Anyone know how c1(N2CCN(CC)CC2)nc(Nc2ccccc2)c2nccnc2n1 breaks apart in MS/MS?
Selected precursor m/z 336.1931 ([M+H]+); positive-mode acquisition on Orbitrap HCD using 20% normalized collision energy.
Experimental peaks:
strong (>30%): 265.119 336.193
weak (<5%): 98.096
